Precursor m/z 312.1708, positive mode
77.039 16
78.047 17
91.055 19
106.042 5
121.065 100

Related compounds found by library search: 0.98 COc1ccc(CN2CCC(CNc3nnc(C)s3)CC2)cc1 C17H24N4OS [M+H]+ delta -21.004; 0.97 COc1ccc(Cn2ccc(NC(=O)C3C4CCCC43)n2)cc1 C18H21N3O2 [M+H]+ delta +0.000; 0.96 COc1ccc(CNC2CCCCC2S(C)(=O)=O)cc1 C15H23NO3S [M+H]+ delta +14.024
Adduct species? [M+H]+
Monoisotopic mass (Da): 311.1634
Which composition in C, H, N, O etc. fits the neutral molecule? C18H21N3O2
Fragment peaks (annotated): 121.065 C8H9O+, 91.055 C7H7+, 78.047 C6H6+, 77.039 C6H5+
Are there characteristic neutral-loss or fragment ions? 121.065 = methoxybenzyl, 91.055 = benzyl/tropylium, 77.039 = phenyl
Tentative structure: COc1ccc(Cn2nccc2NC(=O)CC2C=CCC2)cc1
Instrument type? Bruker timsTOF Pro 2
Energy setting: 60 eV
Collision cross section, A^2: 258.9
